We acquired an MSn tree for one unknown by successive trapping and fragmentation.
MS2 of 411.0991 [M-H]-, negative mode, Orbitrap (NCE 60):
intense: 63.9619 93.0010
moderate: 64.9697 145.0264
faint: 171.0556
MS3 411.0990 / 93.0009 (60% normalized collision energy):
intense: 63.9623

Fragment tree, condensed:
C19H18F3N2O3S-, minus C17H13F3N2O gives C2H5O2S-
- Write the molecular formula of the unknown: C19H19F3N2O3S
- Exam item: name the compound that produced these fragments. N-[1-(ethanesulfonyl)-1,2,3,4-tetrahydroquinolin-6-yl]-2-(trifluoromethyl)benzamide
- Write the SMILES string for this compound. CCS(=O)(=O)N1CCCc2cc(NC(=O)c3ccccc3C(F)(F)F)ccc21
